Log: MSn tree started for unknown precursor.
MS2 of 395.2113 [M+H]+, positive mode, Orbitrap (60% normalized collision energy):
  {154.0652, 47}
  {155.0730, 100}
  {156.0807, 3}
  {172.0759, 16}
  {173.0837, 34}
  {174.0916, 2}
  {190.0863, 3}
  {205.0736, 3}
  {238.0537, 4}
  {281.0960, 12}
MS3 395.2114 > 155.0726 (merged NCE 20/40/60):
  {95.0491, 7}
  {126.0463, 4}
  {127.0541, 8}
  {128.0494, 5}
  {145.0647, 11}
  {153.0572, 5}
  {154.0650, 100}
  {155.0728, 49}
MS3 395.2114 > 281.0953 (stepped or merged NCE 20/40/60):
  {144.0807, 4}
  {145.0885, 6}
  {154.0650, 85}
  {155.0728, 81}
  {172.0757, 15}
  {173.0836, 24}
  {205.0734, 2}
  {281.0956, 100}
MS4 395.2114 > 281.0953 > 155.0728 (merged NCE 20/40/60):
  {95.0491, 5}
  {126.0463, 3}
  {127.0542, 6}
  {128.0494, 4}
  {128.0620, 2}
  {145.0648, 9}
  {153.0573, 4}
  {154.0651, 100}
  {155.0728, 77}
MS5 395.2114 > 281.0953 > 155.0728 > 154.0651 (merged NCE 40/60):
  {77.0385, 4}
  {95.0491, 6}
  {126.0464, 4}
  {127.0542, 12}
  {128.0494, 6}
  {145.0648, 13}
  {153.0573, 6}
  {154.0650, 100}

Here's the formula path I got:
C19H31N4O3S+ -(C6H14N2)-> C13H17N2O3S+
{"formula": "C19H30N4O3S", "smiles": "CNC1CCCN(C(=O)c2cc(S(=O)(=O)N(C)C)ccc2N2CCCC2)C1"}
